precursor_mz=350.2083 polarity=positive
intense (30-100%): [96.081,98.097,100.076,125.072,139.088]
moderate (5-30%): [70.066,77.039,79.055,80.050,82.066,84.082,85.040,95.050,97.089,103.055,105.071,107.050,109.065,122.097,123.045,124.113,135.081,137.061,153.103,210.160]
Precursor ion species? [M+H]+. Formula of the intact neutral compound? C18H27N3O4. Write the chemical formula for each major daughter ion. 139.088 C7H11N2O+; 125.072 C6H9N2O+; 124.113 C8H14N+; 123.045 C7H7O2+; 100.076 C5H10NO+; 98.097 C6H12N+; 96.081 C6H10N+; 82.066 C5H8N+. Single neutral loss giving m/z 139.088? C11H17NO3. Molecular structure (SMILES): COc1ccc(OCC(O)CN2CCC(N3CCNC3=O)CC2)cc1. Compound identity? 1-{1-[2-hydroxy-3-(4-methoxyphenoxy)propyl]piperidin-4-yl}imidazolidin-2-one. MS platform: Bruker timsTOF Pro 2. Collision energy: 60 eV. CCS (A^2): 187.1.
